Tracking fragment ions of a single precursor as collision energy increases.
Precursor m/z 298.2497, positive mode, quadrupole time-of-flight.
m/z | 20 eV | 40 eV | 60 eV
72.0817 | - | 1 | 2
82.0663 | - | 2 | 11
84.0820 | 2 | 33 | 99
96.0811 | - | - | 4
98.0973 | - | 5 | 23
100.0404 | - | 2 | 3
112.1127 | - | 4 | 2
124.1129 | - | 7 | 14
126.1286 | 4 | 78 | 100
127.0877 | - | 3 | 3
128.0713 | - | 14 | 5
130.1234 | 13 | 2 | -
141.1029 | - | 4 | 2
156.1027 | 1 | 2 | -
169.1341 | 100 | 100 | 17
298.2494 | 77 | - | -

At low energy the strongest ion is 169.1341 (C9H17N2O+), but at high energy 126.1286 (C8H16N+) outgrows it.
{"adduct": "[M+H]+", "fragments": "169.1341 C9H17N2O+; 130.1234 C7H16NO+; 128.0713 C6H10NO2+; 126.1286 C8H16N+; 124.1129 C8H14N+; 98.0973 C6H12N+; 84.0820 C5H10N+; 82.0663 C5H8N+", "formula": "C16H31N3O2", "smiles": "CCCN1CCC(NC(=O)N2CCC(OCC)CC2)CC1"}
